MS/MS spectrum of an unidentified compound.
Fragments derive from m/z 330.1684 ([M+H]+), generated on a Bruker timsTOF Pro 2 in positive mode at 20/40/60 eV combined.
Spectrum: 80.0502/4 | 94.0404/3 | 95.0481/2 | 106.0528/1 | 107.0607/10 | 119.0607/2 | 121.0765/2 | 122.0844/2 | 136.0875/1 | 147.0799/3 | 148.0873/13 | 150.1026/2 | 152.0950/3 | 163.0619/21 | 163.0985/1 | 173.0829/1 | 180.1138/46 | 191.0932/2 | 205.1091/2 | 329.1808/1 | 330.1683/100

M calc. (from [M+H]+): 330.1684 - 1.0073 = 329.1611 Da
We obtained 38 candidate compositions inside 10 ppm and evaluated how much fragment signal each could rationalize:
C15H19N7O2 +3.3 ppm, 99%
C14H23N3O6 +7.4 ppm, 99%
C16H28NO2PS +10.0 ppm, 99%
Tied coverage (C15H19N7O2 / C14H23N3O6). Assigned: C15H19N7O2 | +3.3 ppm | RDBE 10
With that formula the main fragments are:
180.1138 C9H14N3O+, loss of C6H6N4O
163.0619 C7H7N4O+, loss of C8H13N3O
148.0873 C8H10N3+, loss of C7H10N4O2
107.0607 C6H7N2+, loss of C9H13N5O2
For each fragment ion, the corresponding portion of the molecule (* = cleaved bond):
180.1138 *CN(C)c1cc(C)nc(COC)n1
163.0619 *Cc1nnc2c(=O)n(C)ccn12
148.0873 *Cc1nc(C)cc(N(C)C*)n1
107.0607 *Cc1nc(*)cc(C)n1
Structure: COCc1nc(C)cc(N(C)Cc2nnc3c(=O)n(C)ccn23)n1 (C15H19N7O2).
